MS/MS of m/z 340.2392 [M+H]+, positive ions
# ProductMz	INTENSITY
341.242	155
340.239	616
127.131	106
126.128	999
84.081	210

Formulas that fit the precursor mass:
C21H29N3O (+2.5 ppm), C20H34ClNO (-2.9 ppm), C11H27F2N9O (+3.7 ppm); 17 CHNOPSFCl formulas within 10 ppm
Best-fit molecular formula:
C21H29N3O
Which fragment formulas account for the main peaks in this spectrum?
126.128 C8H16N+; 84.081 C5H10N+
Characteristic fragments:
84.081 = tetrahydropyridinium (piperidine type)
Structure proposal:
CC(C)N1CCC(N(C)CC(=O)Nc2cccc3ccccc23)CC1
Instrument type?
Bruker timsTOF Pro 2
Energy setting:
stepped 20/40/60 eV
CCS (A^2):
183.5
